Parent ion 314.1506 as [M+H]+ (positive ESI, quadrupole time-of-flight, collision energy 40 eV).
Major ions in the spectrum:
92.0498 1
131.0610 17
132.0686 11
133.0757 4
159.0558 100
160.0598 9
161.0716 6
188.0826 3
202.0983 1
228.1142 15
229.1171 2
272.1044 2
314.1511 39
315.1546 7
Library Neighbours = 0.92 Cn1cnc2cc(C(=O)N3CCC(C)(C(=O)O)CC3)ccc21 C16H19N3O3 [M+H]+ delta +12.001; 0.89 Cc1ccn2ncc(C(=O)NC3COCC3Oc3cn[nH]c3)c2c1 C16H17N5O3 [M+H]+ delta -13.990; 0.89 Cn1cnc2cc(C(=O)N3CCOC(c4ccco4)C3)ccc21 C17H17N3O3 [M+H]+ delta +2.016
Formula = C17H19N3O3
Fragments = 228.1142 C13H14N3O+, 161.0716 C9H9N2O+, 159.0558 C9H7N2O+, 132.0686 C8H8N2+, 131.0610 C8H7N2+
Smiles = Cn1cnc2cc(C(=O)N3CC(C(=O)O)C(C4CC4)C3)ccc21
